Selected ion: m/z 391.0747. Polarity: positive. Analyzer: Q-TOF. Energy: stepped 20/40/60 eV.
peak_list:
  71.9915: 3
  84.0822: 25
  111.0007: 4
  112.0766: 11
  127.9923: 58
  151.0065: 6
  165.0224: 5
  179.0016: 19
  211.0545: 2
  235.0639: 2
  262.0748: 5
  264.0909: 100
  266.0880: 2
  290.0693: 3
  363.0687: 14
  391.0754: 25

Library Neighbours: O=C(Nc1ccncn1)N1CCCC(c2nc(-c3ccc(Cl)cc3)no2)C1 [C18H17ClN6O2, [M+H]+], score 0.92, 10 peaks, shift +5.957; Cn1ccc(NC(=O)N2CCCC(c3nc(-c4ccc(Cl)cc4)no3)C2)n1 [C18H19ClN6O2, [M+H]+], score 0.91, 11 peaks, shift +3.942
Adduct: [M+H]+
Formula: C16H15ClN6O2S
Fragments: 262.0748 C13H13ClN3O+; 165.0224 C6H5N4S+; 151.0065 C7H4ClN2+; 112.0766 C6H10NO+; 84.0822 C5H10N+
Diagnostic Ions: 84.0822 = tetrahydropyridinium (piperidine type)
Smiles: O=C(Nc1cnns1)N1CCCC(c2nc(-c3ccc(Cl)cc3)no2)C1
